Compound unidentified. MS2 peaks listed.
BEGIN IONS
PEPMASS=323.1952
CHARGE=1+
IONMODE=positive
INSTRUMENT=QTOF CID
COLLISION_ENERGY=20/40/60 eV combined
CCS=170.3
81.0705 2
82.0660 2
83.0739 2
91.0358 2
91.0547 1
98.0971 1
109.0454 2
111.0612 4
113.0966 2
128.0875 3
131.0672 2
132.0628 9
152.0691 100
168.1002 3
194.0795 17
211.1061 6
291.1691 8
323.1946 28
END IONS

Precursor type [M+H]+; M(neutral) = 323.1952 - 1.0073 = 322.1879 Da.
Even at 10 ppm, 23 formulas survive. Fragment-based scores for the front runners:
C15H25F3N2O2 +3.4 ppm, 95%
C13H22N8O2 +4.2 ppm, 24%
C13H30N4OS2 +5.6 ppm, 63%
C12H26N4O6 +8.3 ppm, 17%
Annotation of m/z 132.0628 as C6H8F2N+ requires C15H25F3N2O2; C13H30N4OS2 cannot supply it.
Fragment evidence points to C15H25F3N2O2; deviation +3.4 ppm, 3 rings plus double bonds.
Taking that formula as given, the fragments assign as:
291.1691 C14H22F3N2O+, loss of methanol (CH4O)
211.1061 C8H14F3N2O+, loss of C7H12O
194.0795 C8H11F3NO+, loss of C7H15NO
152.0691 C6H9F3N+, loss of C9H17NO2
132.0628 C6H8F2N+, loss of C9H18FNO2
128.0875 C7H11FN+, loss of C8H15F2NO2
Fragmentation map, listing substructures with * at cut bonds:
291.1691 *CCC1(CNC(=O)N2CCC(C(F)(F)F)C2(C)C)CC1
211.1061 *NC(=O)N1CCC(C(F)(F)F)C1(C)C
194.0795 *C(=O)N1CCC(C(F)(F)F)C1(C)C
Candidate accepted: COCCC1(CNC(=O)N2CCC(C(F)(F)F)C2(C)C)CC1, C15H25F3N2O2.
